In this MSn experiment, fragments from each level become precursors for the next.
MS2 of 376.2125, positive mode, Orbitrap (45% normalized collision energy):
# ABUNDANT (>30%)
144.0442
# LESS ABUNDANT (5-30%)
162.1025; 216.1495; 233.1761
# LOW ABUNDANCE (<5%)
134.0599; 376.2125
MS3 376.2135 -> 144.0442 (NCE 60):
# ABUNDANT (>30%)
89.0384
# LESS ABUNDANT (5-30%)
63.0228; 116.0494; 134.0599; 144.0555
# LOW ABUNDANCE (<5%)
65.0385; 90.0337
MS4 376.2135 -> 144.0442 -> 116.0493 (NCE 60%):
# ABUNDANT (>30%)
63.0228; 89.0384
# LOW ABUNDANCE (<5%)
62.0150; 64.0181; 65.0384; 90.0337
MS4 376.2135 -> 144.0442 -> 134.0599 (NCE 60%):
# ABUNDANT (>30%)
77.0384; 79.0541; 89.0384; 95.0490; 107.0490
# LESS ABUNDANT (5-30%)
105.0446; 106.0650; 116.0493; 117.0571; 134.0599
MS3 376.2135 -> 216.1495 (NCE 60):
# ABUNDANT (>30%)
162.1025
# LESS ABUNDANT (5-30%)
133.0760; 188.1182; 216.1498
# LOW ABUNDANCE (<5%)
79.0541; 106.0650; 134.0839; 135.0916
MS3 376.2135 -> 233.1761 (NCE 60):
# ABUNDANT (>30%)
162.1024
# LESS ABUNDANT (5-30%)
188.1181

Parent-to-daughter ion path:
C22H26N5O+ -(C13H20N4)-> C9H6NO+ -(CO)-> C8H6N+
C22H26N5O+ -(C9H8N2O)-> C13H18N3+
C22H26N5O+ -(C9H5NO)-> C13H21N4+
Adduct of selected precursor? [M+H]+
Which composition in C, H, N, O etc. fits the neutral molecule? C22H25N5O
Resolved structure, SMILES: c1c(N2CCC(NC(=O)c3cccc4[nH]ccc34)CC2)nnc2c1CCCC2
So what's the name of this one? N-(1-(5,6,7,8-tetrahydrocinnolin-3-yl)piperidin-4-yl)-1H-indole-4-carboxamide
